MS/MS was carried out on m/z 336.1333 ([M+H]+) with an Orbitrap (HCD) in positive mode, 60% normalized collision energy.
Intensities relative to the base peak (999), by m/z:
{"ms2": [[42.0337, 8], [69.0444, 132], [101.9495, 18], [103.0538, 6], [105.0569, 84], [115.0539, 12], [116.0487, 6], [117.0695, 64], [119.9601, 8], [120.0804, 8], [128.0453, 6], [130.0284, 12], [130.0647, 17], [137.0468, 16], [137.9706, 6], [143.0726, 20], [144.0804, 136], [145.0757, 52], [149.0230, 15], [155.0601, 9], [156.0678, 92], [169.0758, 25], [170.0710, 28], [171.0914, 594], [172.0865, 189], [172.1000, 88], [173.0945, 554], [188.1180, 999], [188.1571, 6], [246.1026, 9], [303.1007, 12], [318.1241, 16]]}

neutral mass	335.1270
formula	C19H17N3O3
smiles	CC(NC(=O)c1ccccc1C(=O)O)c1ccc(-n2ccnc2)cc1
name	N-[1-(4-Imidazol-1-yl-phenyl)-ethyl]-phthalamic acid
